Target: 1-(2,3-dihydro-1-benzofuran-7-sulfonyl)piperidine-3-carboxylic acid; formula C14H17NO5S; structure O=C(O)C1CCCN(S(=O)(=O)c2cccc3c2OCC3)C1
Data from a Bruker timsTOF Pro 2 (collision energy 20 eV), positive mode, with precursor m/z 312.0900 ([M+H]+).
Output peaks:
183.012 128 C8H7O3S+
212.038 112 C9H10NO3S+
214.124 39
266.085 999 C13H16NO3S+
294.080 403 C14H16NO4S+
312.091 103 C14H18NO5S+
CCS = 161.3
